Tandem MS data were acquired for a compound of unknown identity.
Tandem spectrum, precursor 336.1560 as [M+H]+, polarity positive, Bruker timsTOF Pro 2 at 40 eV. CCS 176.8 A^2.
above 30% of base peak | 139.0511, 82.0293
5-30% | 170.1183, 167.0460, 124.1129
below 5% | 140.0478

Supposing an [M+H]+ ion, M works out to 336.1560 - 1.0073 = 335.1487 Da.
Exam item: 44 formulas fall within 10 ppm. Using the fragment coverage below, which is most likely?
C16H21N3O5 +1.8 ppm, 100%
C14H26NO6P -3.1 ppm, 100%
C15H26ClNO5 -3.7 ppm, 100%
C10H22N7O4P +4.9 ppm, 100%
C14H18FN7O2 -5.6 ppm, 100%
Result: C16H21N3O5 (+1.8 ppm, RDBE 8). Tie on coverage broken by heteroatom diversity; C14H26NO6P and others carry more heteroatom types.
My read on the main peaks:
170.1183 C9H16NO2+, loss of C7H6N2O3
167.0460 C7H7N2O3+, loss of C9H15NO2
139.0511 C6H7N2O2+, loss of C10H15NO3
124.1129 C8H14N+, loss of C8H8N2O5
82.0293 C4H4NO+, loss of C12H18N2O4
Verdict: Cn1c(=O)ccn(CC(=O)N2C(C(=O)O)CC3CCCCC32)c1=O (formula C16H21N3O5).
